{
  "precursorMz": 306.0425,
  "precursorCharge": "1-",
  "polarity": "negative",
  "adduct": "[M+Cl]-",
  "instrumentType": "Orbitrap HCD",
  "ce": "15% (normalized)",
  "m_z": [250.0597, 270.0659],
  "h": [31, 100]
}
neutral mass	271.0733
fragments	270.0659 C12H8F4N3-, 250.0597 C12H7F3N3-
neutral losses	ClH (hydrogen chloride) to 270.0659
formula	C12H9F4N3
rdbe	8
groups	benzene ring; pyrimidine; trifluoromethyl; aryl fluoride
smiles	c1nc(NC2CC2C(F)(F)F)c2cc(F)ccc2n1
